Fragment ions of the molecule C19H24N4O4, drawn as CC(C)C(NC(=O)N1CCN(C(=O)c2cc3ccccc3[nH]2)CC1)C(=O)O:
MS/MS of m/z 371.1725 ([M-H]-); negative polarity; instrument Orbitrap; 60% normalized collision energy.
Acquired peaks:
msms <- data.frame(Mz = c(41.9979, 52.0187, 68.0500, 99.0442, 116.0496, 142.0498, 228.1125),
  rel = c(999, 39, 40, 175, 188, 118, 219),
  ann = c("CNO-", "C3H2N-", "C4H6N-", NA, NA, NA, NA))
